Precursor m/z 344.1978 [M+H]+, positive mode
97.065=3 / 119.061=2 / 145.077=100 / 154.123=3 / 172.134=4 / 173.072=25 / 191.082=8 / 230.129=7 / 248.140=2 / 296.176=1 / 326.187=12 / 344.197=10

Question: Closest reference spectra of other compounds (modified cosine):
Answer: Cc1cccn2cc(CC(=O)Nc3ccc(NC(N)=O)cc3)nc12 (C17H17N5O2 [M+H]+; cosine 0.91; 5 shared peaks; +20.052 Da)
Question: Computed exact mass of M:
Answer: 343.1896
Question: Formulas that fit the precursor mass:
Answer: C14H28F3N3OS (0.0 ppm), C12H31ClN5O2P (+0.4 ppm), C17H30NO4P (-2.1 ppm), C19H25N3O3 (+2.7 ppm); 40 CHNOPSFCl formulas within 10 ppm
Question: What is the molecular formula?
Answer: C19H25N3O3
Question: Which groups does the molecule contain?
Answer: amide, pyridine, morpholine, imidazole
Question: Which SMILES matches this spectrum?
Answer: Cc1cccn2cc(CC(=O)N3CC(C)OC4(CCOCC4)C3)nc12
Question: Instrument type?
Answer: Bruker timsTOF Pro 2
Question: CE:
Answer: 40 eV
Question: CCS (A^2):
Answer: 187.8
